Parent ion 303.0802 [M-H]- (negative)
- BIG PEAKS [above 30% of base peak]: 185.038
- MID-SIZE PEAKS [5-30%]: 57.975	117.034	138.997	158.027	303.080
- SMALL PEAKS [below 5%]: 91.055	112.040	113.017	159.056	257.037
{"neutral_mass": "304.0882", "candidate_formulas": "C14H18ClFO4 (-0.9 ppm), C13H18F2N2S2 (-1.5 ppm), C9H19Cl2FN4O2 (+1.9 ppm), C15H16N2O3S (-2.3 ppm), C8H22ClN4O2PS (-4.9 ppm); 30 CHNOPSFCl formulas within 5 ppm", "formula": "C15H16N2O3S", "fragments": "185.038 C7H9N2O2S-, 158.027 C6H8NO2S-, 138.997 C5H3N2OS-, 117.034 C8H5O-, 91.055 C7H7-", "rdbe": "9", "smiles": "CCOC(=O)Cc1csc(NC(=O)Cc2ccccc2)n1", "instrument": "Orbitrap ID-X", "collision_energy": "NCE 30%"}
